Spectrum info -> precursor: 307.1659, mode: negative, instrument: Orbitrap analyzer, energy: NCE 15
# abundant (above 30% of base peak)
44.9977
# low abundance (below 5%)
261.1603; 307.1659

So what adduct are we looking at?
[M+HCOO]-
What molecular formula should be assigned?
C15H22N2O2
What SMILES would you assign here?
O=C(NCc1ccccc1)NC1CCCCC1CO
